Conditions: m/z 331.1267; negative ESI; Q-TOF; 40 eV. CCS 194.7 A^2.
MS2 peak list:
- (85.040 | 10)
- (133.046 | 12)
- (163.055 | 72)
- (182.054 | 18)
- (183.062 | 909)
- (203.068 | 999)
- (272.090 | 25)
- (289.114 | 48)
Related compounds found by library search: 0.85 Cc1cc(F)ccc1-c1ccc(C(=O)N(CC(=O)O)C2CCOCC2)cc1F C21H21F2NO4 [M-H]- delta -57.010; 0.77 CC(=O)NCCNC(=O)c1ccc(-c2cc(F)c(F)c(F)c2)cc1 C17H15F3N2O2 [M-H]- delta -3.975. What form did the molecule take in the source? [M-H]-. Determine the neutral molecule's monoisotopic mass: 332.1336. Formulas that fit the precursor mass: C18H18F2N2O2 (+1.0 ppm), C11H18F2N8S (-1.0 ppm), C13H18F6N2O (+4.9 ppm); 63 CHNOPSFCl formulas within 10 ppm. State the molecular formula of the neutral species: C18H18F2N2O2. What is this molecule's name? N-[2-({2,4'-difluoro-2'-methyl-[1,1'-biphenyl]-4-yl}formamido)ethyl]acetamide. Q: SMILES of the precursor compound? CC(=O)NCCNC(=O)c1ccc(-c2ccc(F)cc2C)c(F)c1.
